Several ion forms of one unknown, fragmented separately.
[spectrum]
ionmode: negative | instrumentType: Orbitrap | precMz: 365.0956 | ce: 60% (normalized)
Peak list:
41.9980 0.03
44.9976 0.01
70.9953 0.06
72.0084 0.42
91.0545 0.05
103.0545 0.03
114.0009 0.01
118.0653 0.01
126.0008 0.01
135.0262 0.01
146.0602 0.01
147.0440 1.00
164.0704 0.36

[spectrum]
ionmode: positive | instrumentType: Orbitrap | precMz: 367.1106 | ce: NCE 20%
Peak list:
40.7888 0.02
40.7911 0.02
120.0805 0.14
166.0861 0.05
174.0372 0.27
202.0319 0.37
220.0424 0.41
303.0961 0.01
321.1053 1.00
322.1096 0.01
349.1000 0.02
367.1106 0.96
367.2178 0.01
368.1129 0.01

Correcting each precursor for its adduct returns 366.1029 from 365.0956 as [M-H]-, 366.1033 from 367.1106 as [M+H]+.
Formula	C20H18N2O3S
Fragments	from the [M+H]+ precursor, 321.1053 C19H17N2OS+; 202.0319 C11H8NOS+; 174.0372 C10H8NS+; 166.0861 C9H12NO2+; 120.0805 C8H10N+
Smiles	c1cccc(CC(NC(=O)Cc2csc(-c3ccccc3)n2)C(=O)O)c1
